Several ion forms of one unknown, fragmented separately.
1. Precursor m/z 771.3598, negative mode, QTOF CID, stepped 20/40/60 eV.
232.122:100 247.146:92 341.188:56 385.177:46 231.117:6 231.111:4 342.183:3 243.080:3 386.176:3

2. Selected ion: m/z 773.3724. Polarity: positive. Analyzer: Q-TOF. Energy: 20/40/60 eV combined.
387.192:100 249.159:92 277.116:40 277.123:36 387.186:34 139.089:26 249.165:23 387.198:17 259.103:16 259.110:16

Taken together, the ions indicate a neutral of 386.1835 from 771.3598 as [2M-H]-; 386.1826 from 773.3724 as [2M+H]+.
Question: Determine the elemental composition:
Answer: C21H26N2O5
Question: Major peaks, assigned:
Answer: from the [2M+H]+ precursor, 387.192 C21H27N2O5+; 249.159 C14H21N2O2+
Question: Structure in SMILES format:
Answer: COc1ccc(NC(=O)C2(C(=O)O)CC=CC2)cc1NC(=O)C1CCCCC1
Question: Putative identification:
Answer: 1-[(3-cyclohexaneamido-4-methoxyphenyl)carbamoyl]cyclopent-3-ene-1-carboxylic acid
